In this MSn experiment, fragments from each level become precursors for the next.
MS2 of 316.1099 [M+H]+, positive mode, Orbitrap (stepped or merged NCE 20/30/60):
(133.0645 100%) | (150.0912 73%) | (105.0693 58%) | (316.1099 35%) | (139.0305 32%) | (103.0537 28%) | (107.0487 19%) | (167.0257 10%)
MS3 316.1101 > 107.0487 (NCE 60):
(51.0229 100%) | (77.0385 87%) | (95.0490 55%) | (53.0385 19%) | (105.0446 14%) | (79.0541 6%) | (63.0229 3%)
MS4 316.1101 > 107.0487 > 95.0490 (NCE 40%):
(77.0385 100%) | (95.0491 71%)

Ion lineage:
C18H19ClNO2+ -(C11H12ClNO)-> C7H7O+ -(C)-> C6H7O+
- Anyone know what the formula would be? C18H18ClNO2
- What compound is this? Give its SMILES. O=C(CCc1cccc(Cl)c1)NCC1COc2ccccc21
